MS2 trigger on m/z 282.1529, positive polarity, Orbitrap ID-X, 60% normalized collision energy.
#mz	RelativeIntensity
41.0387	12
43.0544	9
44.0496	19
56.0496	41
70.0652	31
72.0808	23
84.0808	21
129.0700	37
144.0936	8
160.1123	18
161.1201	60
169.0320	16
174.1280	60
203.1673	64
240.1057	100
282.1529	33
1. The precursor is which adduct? [M+H]+
2. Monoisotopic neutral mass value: 281.1449
3. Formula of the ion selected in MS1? C15H24NO2S+
4. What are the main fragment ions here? 240.1057 C12H18NO2S+, 203.1673 C14H21N+, 174.1280 C12H16N+, 161.1201 C11H15N+, 129.0700 C10H9+, 72.0808 C4H10N+, 70.0652 C4H8N+, 56.0496 C3H6N+
5. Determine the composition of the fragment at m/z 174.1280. C12H16N+
6. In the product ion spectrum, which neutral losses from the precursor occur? C3H6 (propene) to 240.1057
7. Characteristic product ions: 84.0808 = tetrahydropyridinium (piperidine type)
8. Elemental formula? C15H23NO2S
9. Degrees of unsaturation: 5
10. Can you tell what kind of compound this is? Organoheterocyclic compounds > Piperidines > Phenylpiperidines
11. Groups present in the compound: tertiary amine; benzene ring; piperidine
12. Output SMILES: CCCN1CCC(c2cccc(S(C)(=O)=O)c2)CC1
13. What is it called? Pridopidine
